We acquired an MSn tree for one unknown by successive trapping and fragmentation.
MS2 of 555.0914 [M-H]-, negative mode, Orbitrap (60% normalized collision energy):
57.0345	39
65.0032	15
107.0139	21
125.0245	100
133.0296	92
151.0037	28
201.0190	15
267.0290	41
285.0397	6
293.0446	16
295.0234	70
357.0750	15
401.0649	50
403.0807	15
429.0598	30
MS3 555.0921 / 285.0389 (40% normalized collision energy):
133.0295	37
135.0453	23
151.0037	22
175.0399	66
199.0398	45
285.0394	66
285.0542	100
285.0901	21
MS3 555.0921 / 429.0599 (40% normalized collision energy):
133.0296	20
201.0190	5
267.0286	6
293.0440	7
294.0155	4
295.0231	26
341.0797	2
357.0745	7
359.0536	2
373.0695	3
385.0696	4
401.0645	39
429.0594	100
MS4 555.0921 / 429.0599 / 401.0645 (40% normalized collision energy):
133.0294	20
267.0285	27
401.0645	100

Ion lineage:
C30H19O11-, minus C15H10O5 gives C15H9O6-
C30H19O11-, minus C6H6O3 gives C24H13O8-, minus CO gives C23H13O7-
formula	C30H20O11
class	Phenylpropanoids and polyketides > Flavonoids > Biflavonoids and polyflavonoids
name	3'-Hydroxy-Volkensiflavon
smiles	O=C1c2c(O)cc(O)cc2OC(c2ccc(O)c(O)c2)C1c1c(O)cc(O)c2c(=O)cc(-c3ccc(O)cc3)oc12
